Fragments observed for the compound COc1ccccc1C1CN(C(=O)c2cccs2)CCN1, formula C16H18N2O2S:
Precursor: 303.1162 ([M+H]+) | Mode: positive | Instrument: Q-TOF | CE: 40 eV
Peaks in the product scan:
105.0708  31 (C8H9+), 110.9907  1000 (C5H3OS+), 118.0422  50 (C8H6O+), 150.0925  22 (C9H12NO+), 154.0330  533 (C7H8NOS+), 156.0306  33, 286.0896  29 (C16H16NO2S+)
Collision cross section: 171.8
